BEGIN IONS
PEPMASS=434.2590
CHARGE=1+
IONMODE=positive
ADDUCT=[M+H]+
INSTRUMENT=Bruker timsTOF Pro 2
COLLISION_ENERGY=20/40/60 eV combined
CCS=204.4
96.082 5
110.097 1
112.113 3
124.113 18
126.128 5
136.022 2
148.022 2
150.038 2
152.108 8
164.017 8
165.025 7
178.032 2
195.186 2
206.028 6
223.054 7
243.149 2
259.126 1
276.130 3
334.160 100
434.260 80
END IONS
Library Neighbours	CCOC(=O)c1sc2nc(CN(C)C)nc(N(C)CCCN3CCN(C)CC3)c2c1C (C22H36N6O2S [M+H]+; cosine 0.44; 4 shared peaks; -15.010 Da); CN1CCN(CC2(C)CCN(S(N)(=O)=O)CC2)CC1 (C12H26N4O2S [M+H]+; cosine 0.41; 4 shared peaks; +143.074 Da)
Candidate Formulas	C22H35N5O2S (+1.3 ppm), C17H30F3N9O (-1.9 ppm), C27H32FN3O (-2.8 ppm), C21H40ClN3O2S (-2.9 ppm), C13H35N7O9 (+4.8 ppm); 70 CHNOPSFCl formulas within 10 ppm
Formula	C22H35N5O2S
Smiles	CN1CCN(CC2(C)CCN(CC(=O)Nc3ccccc3SCC(N)=O)CC2)CC1
